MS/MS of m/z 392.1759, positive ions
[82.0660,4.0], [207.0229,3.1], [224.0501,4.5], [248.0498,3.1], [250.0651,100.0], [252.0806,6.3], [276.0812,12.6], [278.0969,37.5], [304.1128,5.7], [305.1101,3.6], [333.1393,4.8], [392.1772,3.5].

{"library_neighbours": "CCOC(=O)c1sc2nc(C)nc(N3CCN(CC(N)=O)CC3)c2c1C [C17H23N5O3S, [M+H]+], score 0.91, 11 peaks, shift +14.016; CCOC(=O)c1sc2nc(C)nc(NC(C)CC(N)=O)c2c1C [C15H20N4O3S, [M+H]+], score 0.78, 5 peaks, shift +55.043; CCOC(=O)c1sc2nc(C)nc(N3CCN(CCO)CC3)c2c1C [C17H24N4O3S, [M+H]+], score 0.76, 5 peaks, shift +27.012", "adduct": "[M+H]+", "formula": "C18H25N5O3S", "precursor_ion": "C18H26N5O3S+", "smiles": "CCOC(=O)c1sc2nc(C)nc(N3CCN(CC(=O)NC)CC3)c2c1C", "instrument": "Bruker timsTOF Pro 2", "collision_energy": "40 eV", "ccs": "196.7"}
